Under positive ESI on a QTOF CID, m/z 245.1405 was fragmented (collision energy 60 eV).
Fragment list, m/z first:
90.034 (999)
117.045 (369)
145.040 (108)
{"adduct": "[M+H]+", "formula": "C13H16N4O", "precursor_ion": "C13H17N4O+", "smiles": "CC1CNCCN1C(=O)c1cccc2cn[nH]c12"}
